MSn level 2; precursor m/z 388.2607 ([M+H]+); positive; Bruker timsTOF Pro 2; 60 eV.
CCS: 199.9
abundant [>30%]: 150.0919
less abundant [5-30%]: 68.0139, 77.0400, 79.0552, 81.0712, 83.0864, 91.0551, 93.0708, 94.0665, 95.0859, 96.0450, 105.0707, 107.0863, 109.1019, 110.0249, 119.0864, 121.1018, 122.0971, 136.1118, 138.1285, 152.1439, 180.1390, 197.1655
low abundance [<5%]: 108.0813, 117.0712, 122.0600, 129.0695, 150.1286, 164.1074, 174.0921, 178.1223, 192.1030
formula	C22H33N3O3
smiles	Cc1onc(C2CCCCC2)c1C(=O)N1CCC2CC(CC(N)=O)CCC2C1
